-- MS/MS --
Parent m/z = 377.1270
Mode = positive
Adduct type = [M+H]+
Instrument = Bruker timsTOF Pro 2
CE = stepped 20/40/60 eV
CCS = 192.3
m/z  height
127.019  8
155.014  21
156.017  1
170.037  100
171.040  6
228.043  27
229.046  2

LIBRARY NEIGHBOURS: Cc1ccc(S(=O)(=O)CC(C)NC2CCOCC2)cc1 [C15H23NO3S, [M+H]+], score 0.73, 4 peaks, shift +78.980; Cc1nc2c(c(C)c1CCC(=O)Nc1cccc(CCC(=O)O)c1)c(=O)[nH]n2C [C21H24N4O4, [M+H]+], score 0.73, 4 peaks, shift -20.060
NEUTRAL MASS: 376.1190
CANDIDATE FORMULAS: C19H21ClN2O4 (+2.0 ppm), C17H20ClF3N2O2 (+8.5 ppm), C16H23Cl2FN4O (-9.5 ppm); 128 CHNOPSFCl formulas within 10 ppm
FORMULA: C19H21ClN2O4
FRAGMENTS: 228.043 C10H11ClNO3+; 170.037 C8H9ClNO+
SMILES: COc1cc(CNC2COc3ccccc3C2)cc(Cl)c1OCC(N)=O
